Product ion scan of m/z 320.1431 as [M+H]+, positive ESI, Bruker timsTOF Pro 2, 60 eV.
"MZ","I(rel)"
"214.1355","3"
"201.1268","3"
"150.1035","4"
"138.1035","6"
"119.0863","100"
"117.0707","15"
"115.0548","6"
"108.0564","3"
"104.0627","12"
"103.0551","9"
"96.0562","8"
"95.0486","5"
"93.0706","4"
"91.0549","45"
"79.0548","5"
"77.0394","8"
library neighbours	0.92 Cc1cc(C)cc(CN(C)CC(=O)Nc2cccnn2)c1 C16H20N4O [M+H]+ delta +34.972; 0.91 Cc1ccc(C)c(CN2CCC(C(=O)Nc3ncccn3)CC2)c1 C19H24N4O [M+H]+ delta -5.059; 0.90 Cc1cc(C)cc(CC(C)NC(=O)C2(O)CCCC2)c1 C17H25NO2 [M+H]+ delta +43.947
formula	C16H21N3O2S
fragments	119.0863 C9H11+; 117.0707 C9H9+; 104.0627 C8H8+; 103.0551 C8H7+; 91.0549 C7H7+
smiles	c1(S(=O)(=O)Cc2ccc(C)c(C)c2)nnc2n1CCCCC2
